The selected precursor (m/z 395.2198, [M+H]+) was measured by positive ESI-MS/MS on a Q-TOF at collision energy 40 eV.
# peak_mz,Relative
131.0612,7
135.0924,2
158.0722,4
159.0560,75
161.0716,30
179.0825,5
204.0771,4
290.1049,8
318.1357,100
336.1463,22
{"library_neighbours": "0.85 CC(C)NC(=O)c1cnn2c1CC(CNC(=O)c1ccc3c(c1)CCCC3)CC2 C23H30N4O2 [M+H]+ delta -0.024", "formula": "C21H26N6O2", "fragments": "318.1357 C18H16N5O+, 161.0716 C9H9N2O+, 159.0560 C9H7N2O+", "smiles": "CC(C)NC(=O)c1cnn2c1CC(CNC(=O)c1ccc3c(c1)ncn3C)CC2"}
